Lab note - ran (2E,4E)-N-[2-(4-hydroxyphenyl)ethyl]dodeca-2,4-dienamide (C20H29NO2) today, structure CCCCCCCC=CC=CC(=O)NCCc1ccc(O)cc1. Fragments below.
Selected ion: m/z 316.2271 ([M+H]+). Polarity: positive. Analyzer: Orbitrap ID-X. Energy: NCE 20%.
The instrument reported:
major (>30%): 179.1434 [C12H19O+]; 316.2274 [C20H30NO2+]
moderate (5-30%): 79.0543 [C6H7+]; 95.0492 [C6H7O+]; 97.1012 [C7H13+]; 107.0856 [C8H11+]; 121.0650 [C8H9O+]; 161.1326 [C12H17+]
minor (<5%): 73.0648; 81.0336 [C5H5O+]; 81.0702 [C6H9+]; 83.0492 [C5H7O+]; 93.0700 [C7H9+]; 95.0856 [C7H11+]; 119.0857 [C9H11+]
